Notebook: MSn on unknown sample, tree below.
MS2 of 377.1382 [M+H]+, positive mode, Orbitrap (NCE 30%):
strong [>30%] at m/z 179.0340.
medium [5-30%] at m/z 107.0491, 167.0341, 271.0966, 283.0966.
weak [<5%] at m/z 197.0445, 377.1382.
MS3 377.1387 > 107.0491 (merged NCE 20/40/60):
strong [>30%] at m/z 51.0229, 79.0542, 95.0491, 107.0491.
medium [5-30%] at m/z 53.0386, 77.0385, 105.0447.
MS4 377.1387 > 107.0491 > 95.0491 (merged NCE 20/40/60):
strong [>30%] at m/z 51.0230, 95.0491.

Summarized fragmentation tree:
C23H21O5+ -(C16H14O4)-> C7H7O+ -(C)-> C6H7O+
- Formula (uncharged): C23H20O5
- Chemical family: Phenylpropanoids and polyketides > Diarylheptanoids > Linear diarylheptanoids
- Inferred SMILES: COc1cc(O)c(Cc2ccccc2O)c(O)c1C(=O)C=Cc1ccccc1
